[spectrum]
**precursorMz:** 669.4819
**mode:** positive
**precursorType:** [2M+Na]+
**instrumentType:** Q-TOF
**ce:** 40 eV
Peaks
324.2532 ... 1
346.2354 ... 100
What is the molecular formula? C19H33NO3. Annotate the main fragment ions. 346.2354 C19H33NNaO3+.
